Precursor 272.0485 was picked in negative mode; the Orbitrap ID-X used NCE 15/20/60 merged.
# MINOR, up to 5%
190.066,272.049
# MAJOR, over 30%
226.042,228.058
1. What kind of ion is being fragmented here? [M-H]-
2. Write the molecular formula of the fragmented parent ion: C15H11ClNO2-
3. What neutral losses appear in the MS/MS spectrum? CO2 (carbon dioxide) to 228.058; CH2O2 (formic acid (or H2O + CO)) to 226.042
4. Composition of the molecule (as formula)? C15H12ClNO2
5. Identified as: carprofen
6. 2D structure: c1cc2c(cc1C(C)C(=O)O)[nH]c1ccc(Cl)cc12
